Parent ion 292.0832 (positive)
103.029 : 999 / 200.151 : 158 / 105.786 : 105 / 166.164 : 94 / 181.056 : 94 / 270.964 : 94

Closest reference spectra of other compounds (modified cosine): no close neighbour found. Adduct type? [M+H]+. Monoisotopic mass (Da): 291.0756. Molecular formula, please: C15H9N5O2. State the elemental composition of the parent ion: C15H10N5O2+. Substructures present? amide, nitrile, benzene ring, pyridine. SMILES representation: N#Cc1ccc(-c2nc(-c3ccc(C(N)=O)cc3)no2)nc1. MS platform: Bruker timsTOF Pro 2. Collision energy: 40 eV. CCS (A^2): 244.6.
